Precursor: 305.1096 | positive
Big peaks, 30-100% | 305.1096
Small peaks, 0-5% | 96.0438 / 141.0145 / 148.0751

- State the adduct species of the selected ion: [M+H]+
- Which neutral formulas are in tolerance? C16H14F2N2O2 (0.0 ppm), C11H15ClF2N6 (+2.8 ppm), C11H12N8O3 (-3.0 ppm), C11H17F5N2S (-3.1 ppm), C8H21N2O8P (-4.0 ppm); 26 CHNOPSFCl formulas within 5 ppm
- Proposed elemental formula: C16H14F2N2O2
- Can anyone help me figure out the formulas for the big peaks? 141.0145 C7H3F2O+, 96.0438 C5H6NO+
- Give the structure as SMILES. O=C(c1c(F)cccc1F)N1CC(COc2cccnc2)C1
- Which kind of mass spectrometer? Orbitrap ID-X
- Which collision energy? 15% (normalized)
